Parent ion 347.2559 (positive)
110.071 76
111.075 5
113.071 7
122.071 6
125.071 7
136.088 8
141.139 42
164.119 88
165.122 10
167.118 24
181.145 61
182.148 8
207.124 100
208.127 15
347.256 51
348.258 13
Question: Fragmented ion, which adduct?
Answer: [M+H]+
Question: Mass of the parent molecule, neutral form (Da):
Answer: 346.2481
Question: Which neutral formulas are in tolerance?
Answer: C18H30N6O (+1.5 ppm), C18H38N2S2 (+2.8 ppm), C16H35N4O2P (-3.3 ppm), C20H36F2S (-5.6 ppm); 15 CHNOPSFCl formulas within 10 ppm
Question: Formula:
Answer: C18H30N6O
Question: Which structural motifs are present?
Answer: tertiary amine, urea, pyrrolidine
Question: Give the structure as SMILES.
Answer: CC(C)C(NC(=O)NC1CCN(CC2CC2)C1)c1nnc2n1CCC2
Question: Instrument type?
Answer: Bruker timsTOF Pro 2
Question: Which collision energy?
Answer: 20/40/60 eV combined
Question: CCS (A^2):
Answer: 187.6
